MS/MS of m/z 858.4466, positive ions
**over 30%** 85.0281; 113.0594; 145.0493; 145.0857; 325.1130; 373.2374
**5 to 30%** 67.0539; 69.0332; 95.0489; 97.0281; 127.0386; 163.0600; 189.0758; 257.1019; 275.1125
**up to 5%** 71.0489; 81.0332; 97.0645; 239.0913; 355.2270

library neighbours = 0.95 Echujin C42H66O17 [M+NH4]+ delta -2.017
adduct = [M+NH4]+
neutral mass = 840.4144
formula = C42H64O17
precursor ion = C42H68NO17+
fragments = 373.2374 C23H33O4+; 325.1130 C12H21O10+; 163.0600 C6H11O5+; 145.0857 C7H13O3+; 145.0493 C6H9O4+; 113.0594 C6H9O2+; 95.0489 C6H7O+; 85.0281 C4H5O2+
class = Carbohydrates and carbohydrate conjugates
smiles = COC1CC(OC2CCC3(C)C(CCC45CCC(C6=CC(=O)OC6)C(C)(CCC43)C5=O)C2)OC(C)C1OC1OC(COC2OC(CO)C(O)C(O)C2O)C(O)C(O)C1O
main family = Apocynaceae
instrument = Orbitrap ID-X
collision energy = stepped or merged NCE 20/30/60
